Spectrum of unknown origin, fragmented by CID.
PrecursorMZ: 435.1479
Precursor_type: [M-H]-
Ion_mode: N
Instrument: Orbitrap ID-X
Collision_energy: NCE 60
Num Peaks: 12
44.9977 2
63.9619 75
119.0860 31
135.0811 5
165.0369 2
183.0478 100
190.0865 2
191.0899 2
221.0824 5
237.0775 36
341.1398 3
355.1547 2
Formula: C23H24N4O3S
Smiles: COc1ccc2nc(-c3ccc(C)c(NS(=O)(=O)c4cc(C)c(C)cc4C)c3)cn2n1
